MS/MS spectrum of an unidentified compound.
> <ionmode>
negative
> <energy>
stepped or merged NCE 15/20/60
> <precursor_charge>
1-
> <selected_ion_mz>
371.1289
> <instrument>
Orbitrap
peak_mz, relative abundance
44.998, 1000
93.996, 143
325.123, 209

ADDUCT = [M+HCOO]-
FORMULA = C15H22N2O4S
SMILES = COc1ccc(CNC(=O)C2CCN(S(C)(=O)=O)CC2)cc1
